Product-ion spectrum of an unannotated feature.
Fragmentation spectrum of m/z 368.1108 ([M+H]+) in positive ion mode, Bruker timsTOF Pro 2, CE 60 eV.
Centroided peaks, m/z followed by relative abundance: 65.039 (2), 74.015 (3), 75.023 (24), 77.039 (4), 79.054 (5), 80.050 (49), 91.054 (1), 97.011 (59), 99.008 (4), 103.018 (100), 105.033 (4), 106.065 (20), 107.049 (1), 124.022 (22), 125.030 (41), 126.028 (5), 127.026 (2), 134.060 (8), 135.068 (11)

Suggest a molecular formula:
C16H21N3O3S2
What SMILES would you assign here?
CNC(=O)c1ccc(S(=O)(=O)NCC(c2cccs2)N(C)C)cc1
